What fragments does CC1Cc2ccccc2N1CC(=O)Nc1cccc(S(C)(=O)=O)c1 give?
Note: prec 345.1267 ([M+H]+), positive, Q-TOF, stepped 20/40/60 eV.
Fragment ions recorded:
DOMINANT (> 30 %): 146.097 [C10H12N+]. INTERMEDIATE (5–30 %): 117.058 [C8H7N+] 118.065 [C8H8N+] 130.065 [C9H8N+] 131.073 [C9H9N+] 345.128 [C18H21N2O3S+]. MINOR (≤ 5 %): 91.055 [C7H7+].
CCS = 182.9
